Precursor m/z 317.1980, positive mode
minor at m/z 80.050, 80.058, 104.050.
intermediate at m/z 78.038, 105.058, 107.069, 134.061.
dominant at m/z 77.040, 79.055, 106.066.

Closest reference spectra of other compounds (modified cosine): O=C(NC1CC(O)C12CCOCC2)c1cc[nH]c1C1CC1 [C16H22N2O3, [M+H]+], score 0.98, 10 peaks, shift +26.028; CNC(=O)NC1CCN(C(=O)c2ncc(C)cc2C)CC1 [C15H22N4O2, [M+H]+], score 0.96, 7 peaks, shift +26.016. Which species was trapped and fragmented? [M+H]+. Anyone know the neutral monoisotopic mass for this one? 316.1899. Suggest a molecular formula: C17H24N4O2. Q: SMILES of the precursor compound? CC(C)N1C(=O)NC2CN(C(=O)c3cc[nH]c3C3CC3)CCC21. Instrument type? Bruker timsTOF Pro 2. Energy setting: 60 eV. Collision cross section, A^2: 170.0.
